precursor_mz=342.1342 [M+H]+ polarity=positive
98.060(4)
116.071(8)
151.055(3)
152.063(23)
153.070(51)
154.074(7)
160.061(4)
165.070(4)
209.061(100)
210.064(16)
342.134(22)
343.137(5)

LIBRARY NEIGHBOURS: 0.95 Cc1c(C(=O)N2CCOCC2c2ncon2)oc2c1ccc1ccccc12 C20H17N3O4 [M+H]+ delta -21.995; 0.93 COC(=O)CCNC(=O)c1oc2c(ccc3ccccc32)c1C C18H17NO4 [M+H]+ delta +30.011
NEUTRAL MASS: 341.1263
FORMULA: C19H19NO5
FRAGMENTS: 209.061 C14H9O2+, 153.070 C12H9+, 152.063 C12H8+
RDBE: 11
GROUPS: amide, alcohol, benzene ring, piperidine, furan
SMILES: Cc1c(C(=O)N2CC(O)C(O)C(O)C2)oc2c1ccc1ccccc12
NAME: (3R,4s,5S)-1-{3-methylnaphtho[1,2-b]furan-2-carbonyl}piperidine-3,4,5-triol
INSTRUMENT: Bruker timsTOF Pro 2
COLLISION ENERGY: 20/40/60 eV combined
CCS: 179.1
